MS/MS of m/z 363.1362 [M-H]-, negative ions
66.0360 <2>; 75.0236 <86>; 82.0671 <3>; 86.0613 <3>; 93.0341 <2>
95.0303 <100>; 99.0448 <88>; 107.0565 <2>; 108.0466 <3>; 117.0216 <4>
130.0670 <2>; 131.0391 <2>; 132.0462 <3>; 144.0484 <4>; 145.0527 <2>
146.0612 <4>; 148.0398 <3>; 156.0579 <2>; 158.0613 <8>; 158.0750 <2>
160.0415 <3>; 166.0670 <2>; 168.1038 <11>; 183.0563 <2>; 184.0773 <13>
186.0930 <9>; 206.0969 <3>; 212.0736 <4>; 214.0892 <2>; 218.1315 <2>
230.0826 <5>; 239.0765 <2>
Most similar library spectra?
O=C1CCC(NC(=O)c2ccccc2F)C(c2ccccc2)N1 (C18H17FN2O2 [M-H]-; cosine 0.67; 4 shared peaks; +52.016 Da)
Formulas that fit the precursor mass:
C18H21FN2O5 (+0.1 ppm), C17H27F2O2PS (-0.7 ppm), C18H24ClF3O2 (+4.9 ppm); 95 CHNOPSFCl formulas within 10 ppm
Which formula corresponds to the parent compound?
C18H21FN2O5
Which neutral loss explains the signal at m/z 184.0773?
C6H10FNO4
Groups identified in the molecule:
carboxylic acid; amide; benzene ring; piperidine; morpholine; aryl fluoride
SMILES:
O=C(O)c1ccc(C(=O)N2CCCC(C(=O)N3CCOCC3)C2)c(F)c1
Instrument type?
Bruker timsTOF Pro 2
Which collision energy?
60 eV
Collision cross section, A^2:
184.6
